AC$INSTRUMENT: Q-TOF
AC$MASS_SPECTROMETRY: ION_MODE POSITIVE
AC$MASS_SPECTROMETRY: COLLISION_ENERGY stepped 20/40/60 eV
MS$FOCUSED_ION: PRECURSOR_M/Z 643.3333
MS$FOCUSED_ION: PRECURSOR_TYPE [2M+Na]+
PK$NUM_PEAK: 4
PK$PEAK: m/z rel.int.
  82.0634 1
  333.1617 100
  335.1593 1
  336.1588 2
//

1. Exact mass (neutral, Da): 310.1715
2. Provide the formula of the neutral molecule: C16H26N2O2S
3. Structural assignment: CCC(CO)N1CCN(C(=O)CCc2ccc(C)s2)CC1
